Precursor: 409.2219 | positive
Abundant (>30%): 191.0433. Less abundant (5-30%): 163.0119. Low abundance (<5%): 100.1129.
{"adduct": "[M+H]+", "neutral_mass": "408.2137", "candidate_formulas": "C21H27F3N4O (+2.3 ppm), C14H24F4N10 (+6.1 ppm), C13H29FN10O2S (-8.2 ppm), C15H32F4N4O2S (-8.8 ppm); 82 CHNOPSFCl formulas within 10 ppm", "formula": "C21H27F3N4O", "fragments": "191.0433 C7H6F3N2O+, 163.0119 C5H2F3N2O+, 100.1129 C6H14N+", "groups": "amide, tertiary amine, benzene ring, piperidine, pyrazole, trifluoromethyl", "smiles": "CCn1cc(C(=O)NCC(c2ccccc2)N2CCC(C)CC2)c(C(F)(F)F)n1", "instrument": "Bruker timsTOF Pro 2", "collision_energy": "40 eV", "ccs": "199.2"}
